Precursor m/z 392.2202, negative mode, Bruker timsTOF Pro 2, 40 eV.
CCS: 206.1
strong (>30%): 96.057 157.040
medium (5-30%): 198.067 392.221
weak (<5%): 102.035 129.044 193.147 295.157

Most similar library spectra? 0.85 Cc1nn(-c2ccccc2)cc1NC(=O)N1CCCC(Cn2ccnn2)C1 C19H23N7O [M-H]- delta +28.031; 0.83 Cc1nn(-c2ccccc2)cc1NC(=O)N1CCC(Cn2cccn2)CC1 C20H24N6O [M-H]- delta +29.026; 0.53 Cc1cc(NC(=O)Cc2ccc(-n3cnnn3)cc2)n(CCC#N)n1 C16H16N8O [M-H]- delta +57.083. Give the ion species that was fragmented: [M-H]-. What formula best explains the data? C21H27N7O. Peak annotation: 198.067 C11H8N3O-, 96.057 C4H6N3-. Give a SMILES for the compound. Cc1nc(C)n(CC2CCCN(C(=O)Nc3cn(-c4ccccc4)nc3C)C2)n1.
